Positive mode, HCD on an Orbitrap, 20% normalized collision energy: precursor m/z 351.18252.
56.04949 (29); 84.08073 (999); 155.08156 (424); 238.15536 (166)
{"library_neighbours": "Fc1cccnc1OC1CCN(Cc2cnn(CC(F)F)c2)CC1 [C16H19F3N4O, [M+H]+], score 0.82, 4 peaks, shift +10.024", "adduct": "[M+H]+", "candidate_formulas": "C17H23FN4O3 (-0.5 ppm), C17H31FO2S2 (+0.8 ppm), C14H27ClF4N2O (+1.3 ppm), C16H30O6S (-3.0 ppm), C20H30OS2 (+4.1 ppm); 24 CHNOPSFCl formulas within 5 ppm", "formula": "C17H23FN4O3", "fragments": "238.15536 C12H20N3O2+; 155.08156 C7H11N2O2+; 84.08073 C5H10N+", "rdbe": "8", "smiles": "O=C1NCCCCC1NC(=O)N1CCC(Oc2ncccc2F)CC1"}
